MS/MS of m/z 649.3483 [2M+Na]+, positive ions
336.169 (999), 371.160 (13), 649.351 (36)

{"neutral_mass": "313.1790", "formula": "C18H23N3O2", "fragments": "336.169 C18H23N3NaO2+", "rdbe": "9", "instrument": "Bruker timsTOF Pro 2", "collision_energy": "stepped 20/40/60 eV", "ccs": "251.3"}
